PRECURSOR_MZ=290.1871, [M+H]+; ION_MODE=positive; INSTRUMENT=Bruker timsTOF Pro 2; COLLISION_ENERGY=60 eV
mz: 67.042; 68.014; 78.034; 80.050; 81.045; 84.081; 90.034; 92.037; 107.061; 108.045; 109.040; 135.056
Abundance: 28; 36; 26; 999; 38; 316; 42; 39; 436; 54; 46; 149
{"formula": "C16H23N3O2", "fragments": "135.056 C7H7N2O+, 108.045 C6H6NO+, 107.061 C6H7N2+, 84.081 C5H10N+, 80.050 C5H6N+", "name": "1-(3-cyclopropyl-1H-pyrazole-4-carbonyl)-3-(cyclopropylmethoxy)piperidine", "smiles": "O=C(c1c[nH]nc1C1CC1)N1CCCC(OCC2CC2)C1"}
